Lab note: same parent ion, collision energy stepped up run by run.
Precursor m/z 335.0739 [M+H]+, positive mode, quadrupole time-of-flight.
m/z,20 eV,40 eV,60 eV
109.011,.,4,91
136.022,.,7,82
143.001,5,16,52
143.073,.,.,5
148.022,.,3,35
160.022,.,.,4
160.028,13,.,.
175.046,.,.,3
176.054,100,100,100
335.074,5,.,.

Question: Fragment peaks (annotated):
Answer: 176.054 C10H10NS+; 160.028 C5H7ClN3O+; 143.001 C5H4ClN2O+; 136.022 C7H6NS+
Question: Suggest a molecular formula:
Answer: C15H15ClN4OS
Question: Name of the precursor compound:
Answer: N-[2-(1,3-benzothiazol-2-yl)propan-2-yl]-4-chloro-1-methyl-1H-pyrazole-3-carboxamide
Question: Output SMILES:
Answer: Cn1cc(Cl)c(C(=O)NC(C)(C)c2nc3ccccc3s2)n1
